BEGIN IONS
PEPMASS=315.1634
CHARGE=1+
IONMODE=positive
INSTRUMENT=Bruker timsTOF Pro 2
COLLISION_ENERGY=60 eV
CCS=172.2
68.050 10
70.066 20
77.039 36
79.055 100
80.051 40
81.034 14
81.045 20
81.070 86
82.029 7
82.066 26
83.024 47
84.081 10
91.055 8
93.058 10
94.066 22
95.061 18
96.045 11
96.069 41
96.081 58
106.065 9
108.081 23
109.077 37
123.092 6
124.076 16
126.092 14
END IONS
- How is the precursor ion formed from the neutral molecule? [M+H]+
- Neutral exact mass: 314.1554
- Interpreted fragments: 96.081 C6H10N+; 81.070 C6H9+; 79.055 C6H7+
- Molecular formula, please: C14H20F2N4O2
- List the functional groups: urea; piperidine
- Annotated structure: Cc1noc(CC2CCCN(C(=O)NC3CC(F)(F)C3)C2)n1
- So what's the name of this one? N-(3,3-difluorocyclobutyl)-3-[(3-methyl-1,2,4-oxadiazol-5-yl)methyl]piperidine-1-carboxamide
